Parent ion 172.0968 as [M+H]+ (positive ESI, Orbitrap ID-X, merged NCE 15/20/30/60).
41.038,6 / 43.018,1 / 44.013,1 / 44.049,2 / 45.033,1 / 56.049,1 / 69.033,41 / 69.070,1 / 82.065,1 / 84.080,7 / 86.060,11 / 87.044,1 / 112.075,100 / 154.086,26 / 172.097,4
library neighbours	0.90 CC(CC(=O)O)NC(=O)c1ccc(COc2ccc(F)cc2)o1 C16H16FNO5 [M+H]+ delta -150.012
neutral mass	171.0895
candidate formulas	C8H13NO3 (-0.1 ppm)
formula	C8H13NO3
fragments	154.086 C8H12NO2+, 112.075 C6H10NO+, 69.033 C4H5O+
rdbe	3
smiles	CC(CC(=O)O)N1CCCC1=O
